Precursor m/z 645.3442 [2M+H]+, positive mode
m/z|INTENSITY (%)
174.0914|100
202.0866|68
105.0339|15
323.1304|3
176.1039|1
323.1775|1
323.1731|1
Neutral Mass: 322.1681
Formula: C20H22N2O2
Fragments: 202.0866 C12H12NO2+; 174.0914 C11H12NO+; 105.0339 C7H5O+
Smiles: CCc1ccccc1NC(=O)C1CCCN1C(=O)c1ccccc1
Instrument: Bruker timsTOF Pro 2
Collision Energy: 40 eV
Ccs: 250.8
